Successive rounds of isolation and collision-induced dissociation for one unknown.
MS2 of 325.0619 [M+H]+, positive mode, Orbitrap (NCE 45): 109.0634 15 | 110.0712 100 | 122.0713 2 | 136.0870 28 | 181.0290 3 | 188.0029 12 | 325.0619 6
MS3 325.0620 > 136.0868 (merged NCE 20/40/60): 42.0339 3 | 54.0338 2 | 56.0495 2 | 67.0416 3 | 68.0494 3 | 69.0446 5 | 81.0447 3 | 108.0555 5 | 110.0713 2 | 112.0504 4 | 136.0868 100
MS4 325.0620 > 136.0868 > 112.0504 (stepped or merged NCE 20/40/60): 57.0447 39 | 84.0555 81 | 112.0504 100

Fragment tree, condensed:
C14H15Cl2N4O+ -(C7H5Cl2NO)-> C7H10N3+
formula	C14H14Cl2N4O
smiles	N1(C(C)C(=O)Nc2cc(Cl)ccc2Cl)CCn2ccnc21
